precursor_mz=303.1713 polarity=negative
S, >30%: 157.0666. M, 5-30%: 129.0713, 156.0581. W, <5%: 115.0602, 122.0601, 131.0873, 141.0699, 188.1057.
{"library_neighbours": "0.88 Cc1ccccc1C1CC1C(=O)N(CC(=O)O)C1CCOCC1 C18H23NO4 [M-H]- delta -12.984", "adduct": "[M-H]-", "formula": "C17H24N2O3", "smiles": "Cc1ccccc1C1CC1C(=O)N(CCN(C)C)CC(=O)O", "instrument": "Bruker timsTOF Pro 2", "collision_energy": "40 eV", "ccs": "181.3"}
